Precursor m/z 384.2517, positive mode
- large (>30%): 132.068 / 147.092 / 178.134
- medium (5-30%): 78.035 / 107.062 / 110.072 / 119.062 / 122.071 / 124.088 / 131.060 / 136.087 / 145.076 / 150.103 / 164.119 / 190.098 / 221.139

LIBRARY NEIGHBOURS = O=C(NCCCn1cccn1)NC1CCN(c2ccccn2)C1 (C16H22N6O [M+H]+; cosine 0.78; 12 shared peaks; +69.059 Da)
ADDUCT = [M+H]+
CANDIDATE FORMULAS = C17H38FN3OS2 (+1.0 ppm), C20H29N7O (+2.8 ppm), C14H31F2N7O3 (-3.2 ppm), C12H33N9O3S (+4.5 ppm), C15H29F4N7 (+6.2 ppm); 34 CHNOPSFCl formulas within 10 ppm
FORMULA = C20H29N7O
FRAGMENTS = 178.134 C10H16N3+, 147.092 C9H11N2+, 145.076 C9H9N2+, 132.068 C8H8N2+, 78.035 C5H4N+
RDBE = 10
SMILES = Cc1cc(N2CCCC(NC(=O)NC3CCN(c4ccccn4)C3)C2)n(C)n1
INSTRUMENT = Bruker timsTOF Pro 2
COLLISION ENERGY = 60 eV
CCS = 184.2
